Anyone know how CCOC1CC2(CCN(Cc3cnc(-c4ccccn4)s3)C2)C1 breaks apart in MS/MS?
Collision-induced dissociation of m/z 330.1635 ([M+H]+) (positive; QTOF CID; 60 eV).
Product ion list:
m/z,int,Annotation
70.996,38.2,
78.035,9.7,C5H4N+
105.045,57.5,
131.061,33.2,
175.033,100.0,C9H7N2S+
Collision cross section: 184.9
